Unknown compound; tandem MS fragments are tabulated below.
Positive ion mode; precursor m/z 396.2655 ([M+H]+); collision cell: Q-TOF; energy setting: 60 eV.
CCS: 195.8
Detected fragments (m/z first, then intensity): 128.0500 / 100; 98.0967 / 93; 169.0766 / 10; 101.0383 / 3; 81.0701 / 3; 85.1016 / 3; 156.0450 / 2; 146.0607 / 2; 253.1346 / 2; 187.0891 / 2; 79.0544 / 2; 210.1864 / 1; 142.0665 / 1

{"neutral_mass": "395.2573", "precursor_ion": "C24H34N3O2+", "fragments": "169.0766 C11H9N2+; 128.0500 C9H6N+; 98.0967 C6H12N+", "formula": "C24H33N3O2", "rdbe": "10", "groups": "amide; benzene ring; pyridine", "smiles": "CCC(CC)CC(=O)N1CCCC(N(C)C(=O)c2nccc3ccccc23)CC1", "name": "N-[1-(3-ethylpentanoyl)azepan-4-yl]-N-methylisoquinoline-1-carboxamide"}
